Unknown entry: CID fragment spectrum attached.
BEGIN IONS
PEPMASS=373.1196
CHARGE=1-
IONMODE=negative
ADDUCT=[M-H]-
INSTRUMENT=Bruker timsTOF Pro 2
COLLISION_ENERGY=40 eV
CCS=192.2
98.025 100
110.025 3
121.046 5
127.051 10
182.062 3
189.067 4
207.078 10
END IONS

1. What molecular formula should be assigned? C19H19FN2O5
2. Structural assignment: O=C(O)CC(NC(=O)C1CC(=O)N(Cc2ccco2)C1)c1ccc(F)cc1
3. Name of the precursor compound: 3-(4-fluorophenyl)-3-({1-[(furan-2-yl)methyl]-5-oxopyrrolidin-3-yl}formamido)propanoic acid
